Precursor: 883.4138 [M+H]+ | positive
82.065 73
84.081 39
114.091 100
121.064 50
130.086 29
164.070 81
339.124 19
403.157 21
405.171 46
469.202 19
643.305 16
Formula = C49H54N8O8
Rdbe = 27
Class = Organoheterocyclic compounds / Naphthopyrans
Smiles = COCC1CC(c2ncc(-c3ccc4c(c3)COc3cc5c(ccc6[nH]c(C7CCC(C)N7C(=O)C(NC(=O)OC)C(C)C)nc65)cc3-4)[nH]2)N(C(=O)C(NC(=O)OC)c2ccccc2)C1
Name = Velpatasvir
Instrument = Orbitrap ID-X
Collision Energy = stepped or merged NCE 20/45/60
